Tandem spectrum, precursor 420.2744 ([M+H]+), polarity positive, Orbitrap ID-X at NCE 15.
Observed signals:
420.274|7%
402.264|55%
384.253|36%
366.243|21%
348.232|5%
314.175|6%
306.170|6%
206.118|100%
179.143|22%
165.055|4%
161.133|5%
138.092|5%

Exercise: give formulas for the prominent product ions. 402.264 C24H36NO4+, 384.253 C24H34NO3+, 366.243 C24H32NO2+, 348.232 C24H30NO+, 314.175 C19H24NO3+, 306.170 C17H24NO4+
What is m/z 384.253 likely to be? C24H34NO3+
Top-ranked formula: C24H37NO5
From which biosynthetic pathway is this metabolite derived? Alkaloids; Pseudoalkaloids; Cytochalasan alkaloids
What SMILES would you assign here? CC1=CC2C=C(C)C(C)C3C(CC(C)C)NC(=O)C23C(=O)CC(O)C(O)C(O)CC1
Occurs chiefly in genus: Aspergillus
